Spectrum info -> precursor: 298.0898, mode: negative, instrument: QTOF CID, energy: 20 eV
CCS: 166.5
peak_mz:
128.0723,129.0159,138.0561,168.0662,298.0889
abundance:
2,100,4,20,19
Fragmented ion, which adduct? [M-H]-. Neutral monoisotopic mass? 299.0969. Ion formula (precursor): C14H14F2NO4-. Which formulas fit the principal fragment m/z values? 168.0662 C8H10NO3-; 138.0561 C7H8NO2-; 129.0159 C6H3F2O-. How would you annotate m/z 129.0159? C6H3F2O-. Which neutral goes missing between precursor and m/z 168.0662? C6H4F2O. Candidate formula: C14H15F2NO4. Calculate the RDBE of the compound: 7. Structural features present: carboxylic acid, amide, benzene ring, aryl fluoride. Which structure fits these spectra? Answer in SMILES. O=C(COc1ccc(F)cc1F)NC1(C(=O)O)CCCC1.
